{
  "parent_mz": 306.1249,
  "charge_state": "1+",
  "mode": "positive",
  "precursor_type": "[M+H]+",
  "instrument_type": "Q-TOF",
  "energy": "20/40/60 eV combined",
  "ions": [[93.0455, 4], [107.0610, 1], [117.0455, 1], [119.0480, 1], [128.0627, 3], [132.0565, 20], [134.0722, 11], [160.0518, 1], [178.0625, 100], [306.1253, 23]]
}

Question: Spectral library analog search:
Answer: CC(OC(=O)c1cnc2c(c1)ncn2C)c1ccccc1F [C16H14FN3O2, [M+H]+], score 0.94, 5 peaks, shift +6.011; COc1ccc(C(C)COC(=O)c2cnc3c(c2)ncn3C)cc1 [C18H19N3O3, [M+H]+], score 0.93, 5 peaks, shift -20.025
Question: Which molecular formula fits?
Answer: C18H15N3O2
Question: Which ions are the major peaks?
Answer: 178.0625 C8H8N3O2+; 134.0722 C7H8N3+; 132.0565 C7H6N3+
Question: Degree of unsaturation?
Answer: 13
Question: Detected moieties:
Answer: ester, benzene ring, pyridine, imidazole, alkyne
Question: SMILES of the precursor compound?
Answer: C#CC(Cc1ccccc1)OC(=O)c1cnc2c(c1)ncn2C
Question: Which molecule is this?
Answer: 1-phenylbut-3-yn-2-yl 3-methyl-3H-imidazo[4,5-b]pyridine-6-carboxylate
